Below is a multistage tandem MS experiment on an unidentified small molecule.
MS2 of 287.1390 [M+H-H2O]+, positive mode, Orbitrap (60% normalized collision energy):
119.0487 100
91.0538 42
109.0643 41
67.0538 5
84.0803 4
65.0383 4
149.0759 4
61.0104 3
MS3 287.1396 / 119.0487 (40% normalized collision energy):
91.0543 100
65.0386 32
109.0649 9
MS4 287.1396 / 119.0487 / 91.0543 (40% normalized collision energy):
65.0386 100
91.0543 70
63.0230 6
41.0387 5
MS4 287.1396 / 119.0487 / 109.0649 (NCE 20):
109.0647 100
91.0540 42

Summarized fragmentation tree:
C16H19N2O3+, minus C8H12N2O2 gives C8H7O+, minus CO gives C7H7+
Formula	C16H20N2O4
Smiles	Cc1cccc(C(=O)NCC(=O)NCC2(C(=O)O)CCC2)c1
